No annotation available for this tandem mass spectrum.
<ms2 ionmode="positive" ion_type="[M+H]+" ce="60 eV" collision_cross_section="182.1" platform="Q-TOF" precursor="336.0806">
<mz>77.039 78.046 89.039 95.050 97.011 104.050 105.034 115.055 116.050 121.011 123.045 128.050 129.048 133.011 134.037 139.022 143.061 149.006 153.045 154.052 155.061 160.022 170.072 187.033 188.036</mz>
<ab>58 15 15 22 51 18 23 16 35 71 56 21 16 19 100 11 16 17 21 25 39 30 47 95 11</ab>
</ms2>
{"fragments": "160.022 C9H6NS+; 95.050 C6H7O+; 77.039 C6H5+", "diagnostic_ions": "77.039 = phenyl", "formula": "C18H13N3O2S", "rdbe": "14", "smiles": "Oc1ccc(-c2csc(-c3cnn(-c4ccccc4)c3)n2)c(O)c1"}
